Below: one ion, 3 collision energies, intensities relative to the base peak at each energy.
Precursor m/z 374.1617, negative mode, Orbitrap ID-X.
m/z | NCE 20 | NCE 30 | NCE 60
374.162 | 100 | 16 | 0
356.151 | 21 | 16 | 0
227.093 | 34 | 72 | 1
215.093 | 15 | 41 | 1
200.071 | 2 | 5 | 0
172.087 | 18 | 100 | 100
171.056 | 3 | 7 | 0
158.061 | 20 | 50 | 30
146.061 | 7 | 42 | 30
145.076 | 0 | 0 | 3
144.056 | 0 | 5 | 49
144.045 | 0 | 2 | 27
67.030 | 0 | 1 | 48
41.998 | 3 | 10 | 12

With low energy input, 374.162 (C21H20N5O2-) is the prominent product ion; with high energy input, 172.087 (C10H10N3-) is.
Question: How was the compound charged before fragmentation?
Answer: [M-H]-
Question: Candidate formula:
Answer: C21H21N5O2
Question: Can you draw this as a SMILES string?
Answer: O=C(CCC1Cc2ccccc2NC1=O)NCc1ccc(-n2ccnc2)nc1
